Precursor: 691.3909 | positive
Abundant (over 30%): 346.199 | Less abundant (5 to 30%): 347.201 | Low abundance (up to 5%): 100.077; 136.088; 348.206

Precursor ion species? [2M+H]+
Formula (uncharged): C16H23N7O2
Enter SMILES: O=C(CN1CCOCC1)Nc1cnn(Cc2nnc3n2CCCC3)c1
Molecule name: 2-(morpholin-4-yl)-N-[1-({5H,6H,7H,8H-[1,2,4]triazolo[4,3-a]pyridin-3-yl}methyl)-1H-pyrazol-4-yl]acetamide
Instrument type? Bruker timsTOF Pro 2
Collision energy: 40 eV
Collision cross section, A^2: 257.0
